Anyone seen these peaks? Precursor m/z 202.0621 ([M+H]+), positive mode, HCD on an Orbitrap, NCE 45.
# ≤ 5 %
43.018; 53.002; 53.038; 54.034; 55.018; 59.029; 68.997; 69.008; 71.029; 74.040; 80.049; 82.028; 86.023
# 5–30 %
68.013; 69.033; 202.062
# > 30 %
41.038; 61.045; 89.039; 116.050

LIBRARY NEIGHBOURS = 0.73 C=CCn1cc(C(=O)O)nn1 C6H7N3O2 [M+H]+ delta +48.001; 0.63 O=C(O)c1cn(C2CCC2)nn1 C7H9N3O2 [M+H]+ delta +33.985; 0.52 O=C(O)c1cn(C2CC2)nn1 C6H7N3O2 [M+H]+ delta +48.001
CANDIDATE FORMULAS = C4H13Cl2N5 (+0.1 ppm), C7H8FN3O3 (-0.7 ppm), C8H12NO3P (-3.3 ppm), C9H12ClNO2 (-4.1 ppm), C10H7N3O2 (+5.0 ppm); 6 CHNOPSFCl formulas within 5 ppm
FORMULA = C7H8FN3O3
SMILES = O=C(O)c1cn(C2COCC2F)nn1
